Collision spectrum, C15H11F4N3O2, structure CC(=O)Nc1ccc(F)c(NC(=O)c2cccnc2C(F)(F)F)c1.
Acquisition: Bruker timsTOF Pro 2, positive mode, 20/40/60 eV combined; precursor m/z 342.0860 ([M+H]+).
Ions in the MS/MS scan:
83.030 (15), 110.041 (17), 146.022 (29), 174.016 (18), 240.057 (26), 260.064 (75), 282.068 (14), 302.074 (20), 322.080 (100), 342.087 (69)
Collision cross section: 176.1
